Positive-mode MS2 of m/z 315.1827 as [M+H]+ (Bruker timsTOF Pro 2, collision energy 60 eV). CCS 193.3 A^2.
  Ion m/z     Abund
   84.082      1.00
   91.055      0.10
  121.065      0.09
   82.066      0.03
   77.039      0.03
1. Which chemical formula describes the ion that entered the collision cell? C17H23N4O2+
2. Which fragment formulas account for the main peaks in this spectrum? 121.065 C8H9O+; 91.055 C7H7+; 84.082 C5H10N+; 82.066 C5H8N+; 77.039 C6H5+
3. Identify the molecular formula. C17H22N4O2
4. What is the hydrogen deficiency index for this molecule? 9
5. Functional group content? amide; methoxy; secondary amine; benzene ring; piperidine; pyrazole
6. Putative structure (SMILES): c1(C(=O)NCc2cccc(OC)c2)cnn(C2CCCNC2)c1
